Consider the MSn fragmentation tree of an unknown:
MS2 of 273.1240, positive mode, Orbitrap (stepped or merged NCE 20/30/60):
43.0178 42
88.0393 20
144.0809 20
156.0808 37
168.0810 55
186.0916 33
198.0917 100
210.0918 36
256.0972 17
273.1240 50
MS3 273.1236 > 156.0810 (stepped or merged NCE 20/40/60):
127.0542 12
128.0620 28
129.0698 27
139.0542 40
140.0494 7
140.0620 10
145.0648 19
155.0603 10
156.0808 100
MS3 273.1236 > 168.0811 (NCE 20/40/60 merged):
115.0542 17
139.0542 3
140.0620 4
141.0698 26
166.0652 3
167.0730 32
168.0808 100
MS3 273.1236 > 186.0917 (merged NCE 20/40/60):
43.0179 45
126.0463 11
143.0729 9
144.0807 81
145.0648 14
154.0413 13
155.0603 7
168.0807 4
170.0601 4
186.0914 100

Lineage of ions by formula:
C15H17N2O3+ -(C4H7NO3)-> C11H10N+
C15H17N2O3+ -(C3H7NO3)-> C12H10N+
C15H17N2O3+ -(C3H5NO2)-> C12H12NO+
Ionized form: [M+H]+. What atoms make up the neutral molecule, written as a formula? C15H16N2O3. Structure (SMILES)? CC(=O)c1ccc2cc(NCC(N)C(=O)O)ccc2c1. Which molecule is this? L-ANAP.
